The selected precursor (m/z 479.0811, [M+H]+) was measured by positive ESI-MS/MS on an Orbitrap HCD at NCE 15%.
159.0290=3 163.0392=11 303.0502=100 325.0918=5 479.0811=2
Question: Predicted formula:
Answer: C21H18O13
Question: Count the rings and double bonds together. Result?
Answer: 13
Question: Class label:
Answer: Flavonoids / Flavonoid glycosides
Question: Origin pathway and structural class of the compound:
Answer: Shikimates and Phenylpropanoids / Flavonoids
Question: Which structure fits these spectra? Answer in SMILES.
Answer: O=C(O)C1OC(Oc2c(-c3ccc(O)c(O)c3)oc3cc(O)cc(O)c3c2=O)C(O)C(O)C1O
Question: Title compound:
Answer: quercetin 3-O-glucuronide
